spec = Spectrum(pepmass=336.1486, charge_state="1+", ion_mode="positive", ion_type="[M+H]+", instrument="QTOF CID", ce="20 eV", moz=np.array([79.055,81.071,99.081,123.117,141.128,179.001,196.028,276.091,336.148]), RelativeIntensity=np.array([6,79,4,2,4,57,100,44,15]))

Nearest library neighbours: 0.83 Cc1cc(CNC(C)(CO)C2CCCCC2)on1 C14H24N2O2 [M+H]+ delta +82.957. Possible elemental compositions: C12H19F2N5O4 (+2.4 ppm), C17H22ClN3O2 (+3.8 ppm), C15H18FN5O3 (+5.8 ppm), C9H23F2N5O4S (-7.6 ppm), C8H21F3N7O2P (-9.9 ppm); 47 CHNOPSFCl formulas within 10 ppm. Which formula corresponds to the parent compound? C17H22ClN3O2. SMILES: CC(C)OC1CCC(NC(=O)c2ncc3cc(Cl)ccn23)CC1.
